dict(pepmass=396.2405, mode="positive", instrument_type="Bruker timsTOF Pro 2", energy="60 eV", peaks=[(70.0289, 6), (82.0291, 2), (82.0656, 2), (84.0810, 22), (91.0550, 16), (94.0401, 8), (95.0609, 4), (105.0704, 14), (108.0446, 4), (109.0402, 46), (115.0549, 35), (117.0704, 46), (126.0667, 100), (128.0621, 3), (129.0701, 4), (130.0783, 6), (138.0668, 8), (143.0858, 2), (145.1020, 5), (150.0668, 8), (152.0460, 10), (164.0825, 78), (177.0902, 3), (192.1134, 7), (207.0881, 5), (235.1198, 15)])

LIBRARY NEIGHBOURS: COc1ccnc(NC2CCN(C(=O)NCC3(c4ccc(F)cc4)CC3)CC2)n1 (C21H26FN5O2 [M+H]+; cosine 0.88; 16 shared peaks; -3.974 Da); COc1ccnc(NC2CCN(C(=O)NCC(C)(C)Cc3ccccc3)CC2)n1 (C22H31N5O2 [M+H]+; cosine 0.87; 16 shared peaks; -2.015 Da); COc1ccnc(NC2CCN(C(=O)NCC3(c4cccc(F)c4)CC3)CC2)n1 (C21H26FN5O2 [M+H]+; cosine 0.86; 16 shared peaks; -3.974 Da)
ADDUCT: [M+H]+
FORMULA: C22H29N5O2
FRAGMENTS: 164.0825 C8H10N3O+, 126.0667 C5H8N3O+, 117.0704 C9H9+
DIAGNOSTIC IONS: 84.0810 = tetrahydropyridinium (piperidine type)
RDBE: 11
SMILES: n1c(OC)ccnc1NC1CCN(C(=O)NCC2(c3ccccc3C)CC2)CC1
